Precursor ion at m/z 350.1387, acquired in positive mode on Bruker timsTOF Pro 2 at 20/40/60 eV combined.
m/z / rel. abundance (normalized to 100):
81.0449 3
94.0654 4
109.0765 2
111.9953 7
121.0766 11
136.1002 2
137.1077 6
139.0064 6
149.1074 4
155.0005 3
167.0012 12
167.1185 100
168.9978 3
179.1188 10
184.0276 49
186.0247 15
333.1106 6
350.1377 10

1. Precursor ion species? [M+H]+
2. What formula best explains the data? C16H20ClN5O2
3. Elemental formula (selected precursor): C16H21ClN5O2+
4. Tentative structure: CCn1nccc1C1OCCC1CNc1ncc(C(N)=O)cc1Cl
